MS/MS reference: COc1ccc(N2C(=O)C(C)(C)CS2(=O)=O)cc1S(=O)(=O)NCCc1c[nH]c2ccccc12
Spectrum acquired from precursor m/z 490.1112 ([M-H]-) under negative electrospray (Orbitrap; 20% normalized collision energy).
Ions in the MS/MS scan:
strong (>30%): 370.0845 490.1095 [C22H24N3O6S2-]
medium (5-30%): 227.0114 283.0733 426.1479 [C22H24N3O4S-] 442.1429
weak (<5%): 370.0307 398.1532 [C21H24N3O3S-]
